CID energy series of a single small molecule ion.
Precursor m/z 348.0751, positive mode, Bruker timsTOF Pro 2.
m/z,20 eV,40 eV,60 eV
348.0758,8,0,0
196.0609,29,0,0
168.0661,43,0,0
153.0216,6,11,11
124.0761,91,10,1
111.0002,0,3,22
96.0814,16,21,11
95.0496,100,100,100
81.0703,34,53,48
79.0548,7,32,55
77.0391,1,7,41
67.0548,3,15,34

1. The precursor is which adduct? [M+H]+
2. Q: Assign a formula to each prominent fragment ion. 168.0661 C8H10NO3+, 153.0216 C7H6ClN2+, 124.0761 C7H10NO+, 111.0002 C6H4Cl+, 96.0814 C6H10N+, 95.0496 C6H7O+, 81.0703 C6H9+, 79.0548 C6H7+
3. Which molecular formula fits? C16H14ClN3O4
4. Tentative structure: O=C1OC2(CCCC2)C(=O)N1Cc1nc(-c2ccc(Cl)cc2)no1
5. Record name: 3-{[3-(4-chlorophenyl)-1,2,4-oxadiazol-5-yl]methyl}-1-oxa-3-azaspiro[4.4]nonane-2,4-dione
